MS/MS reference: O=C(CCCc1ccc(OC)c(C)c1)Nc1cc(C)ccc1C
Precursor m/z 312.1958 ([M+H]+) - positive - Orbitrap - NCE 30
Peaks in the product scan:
tall	190.1229 [C12H16NO+] 191.1068 [C12H15O2+]
medium	122.0964 [C8H12N+] 135.0805 [C9H11O+] 148.0757 [C9H10NO+] 173.0963 [C12H13O+]
short	120.0808 [C8H10N+] 149.0962 [C10H13O+] 158.0727 [C11H10O+] 163.1119 [C11H15O+] 312.1962 [C20H26NO2+]
